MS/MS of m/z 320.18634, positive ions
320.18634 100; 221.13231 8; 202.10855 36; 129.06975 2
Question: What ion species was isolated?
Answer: [M+H]+
Question: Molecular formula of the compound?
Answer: C19H21N5
Question: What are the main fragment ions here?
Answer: 221.13231 C17H17+; 202.10855 C10H12N5+
Question: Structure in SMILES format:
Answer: Cc1ccc(C2CC(c3cccc(C)c3)n3nc(N)nc3N2)cc1
Question: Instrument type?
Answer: Orbitrap ID-X
Question: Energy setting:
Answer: 20% (normalized)
